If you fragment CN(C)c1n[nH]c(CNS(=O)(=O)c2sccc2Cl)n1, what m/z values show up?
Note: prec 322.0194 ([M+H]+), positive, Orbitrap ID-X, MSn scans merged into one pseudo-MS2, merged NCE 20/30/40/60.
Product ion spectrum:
# +++ 30-100%
71.0604	125.0821 [C5H9N4+]	143.0928	322.0196 [C9H13ClN5O2S2+]
# ++ 5-30%
55.0291	56.0369	204.0551 [C5H10N5O2S+]
# + 0-5%
140.0931 [C5H10N5+]
